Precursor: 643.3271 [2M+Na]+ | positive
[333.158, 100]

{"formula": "C19H22N2O2", "instrument": "Bruker timsTOF Pro 2", "collision_energy": "40 eV", "ccs": "245.0"}
